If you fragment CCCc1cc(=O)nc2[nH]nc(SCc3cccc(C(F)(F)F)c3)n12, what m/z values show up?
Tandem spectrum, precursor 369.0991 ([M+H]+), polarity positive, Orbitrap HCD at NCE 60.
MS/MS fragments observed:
109.0444:8.2 [C7H6F+]
159.0412:100.0 [C8H6F3+]
177.0768:2.8 [C8H9N4O+]
182.0254:10.8
